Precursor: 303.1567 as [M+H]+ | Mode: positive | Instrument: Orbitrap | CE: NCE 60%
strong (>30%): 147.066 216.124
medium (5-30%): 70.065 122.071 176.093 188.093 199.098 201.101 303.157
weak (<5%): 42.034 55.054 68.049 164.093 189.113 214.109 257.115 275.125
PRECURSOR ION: C14H19N6O2+
FRAGMENTS: 216.124 C11H14N5+, 176.093 C8H10N5+, 147.066 C7H7N4+
FORMULA: C14H18N6O2
SMILES: C1CN(c2nc(C)nc3c2cnn3C)CC1N1CCOC1=O
NAME: 3-(1-{1,6-dimethyl-1H-pyrazolo[3,4-d]pyrimidin-4-yl}pyrrolidin-3-yl)-1,3-oxazolidin-2-one
